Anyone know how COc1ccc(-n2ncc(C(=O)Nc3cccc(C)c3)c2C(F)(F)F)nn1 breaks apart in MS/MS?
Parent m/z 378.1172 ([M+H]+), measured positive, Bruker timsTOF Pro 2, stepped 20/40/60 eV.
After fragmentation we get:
big peaks at m/z 91.0548; 338.1050 [C17H13FN5O2+]; 358.1118 [C17H14F2N5O2+]; 378.1173 [C17H15F3N5O2+].
mid-size peaks at m/z 223.0445; 228.0526; 251.0385 [C10H5F2N4O2+]; 271.0446 [C10H6F3N4O2+].
small peaks at m/z 188.0514; 248.0643; 290.1043; 322.0742 [C16H9FN5O2+].
